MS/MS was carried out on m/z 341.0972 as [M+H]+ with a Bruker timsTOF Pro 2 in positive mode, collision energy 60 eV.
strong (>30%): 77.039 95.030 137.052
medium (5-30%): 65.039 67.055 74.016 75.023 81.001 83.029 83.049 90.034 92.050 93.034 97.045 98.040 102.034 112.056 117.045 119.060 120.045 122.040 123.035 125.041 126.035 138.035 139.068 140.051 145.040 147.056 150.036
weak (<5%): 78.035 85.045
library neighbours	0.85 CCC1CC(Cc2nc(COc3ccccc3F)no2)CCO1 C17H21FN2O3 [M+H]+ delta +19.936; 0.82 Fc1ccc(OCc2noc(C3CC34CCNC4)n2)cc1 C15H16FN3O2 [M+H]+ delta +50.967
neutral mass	340.0893
formula	C15H17FN2O4S
fragments	119.060 C7H7N2+, 97.045 C6H6F+, 95.030 C6H4F+, 93.034 C6H5O+, 81.001 CH5O2S+, 77.039 C6H5+, 75.023 C6H3+, 67.055 C5H7+
diagnostic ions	77.039 = phenyl
groups	sulfone; benzene ring; aryl fluoride
smiles	CS(=O)(=O)CC1(Cc2nc(COc3ccccc3F)no2)CC1
